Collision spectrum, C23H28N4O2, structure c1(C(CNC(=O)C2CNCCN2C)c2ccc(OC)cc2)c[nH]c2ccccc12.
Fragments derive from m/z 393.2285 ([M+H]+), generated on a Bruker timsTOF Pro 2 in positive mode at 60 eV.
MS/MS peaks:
abundant at m/z 70.065,99.092.
less abundant at m/z 84.068.
low abundance at m/z 83.060.
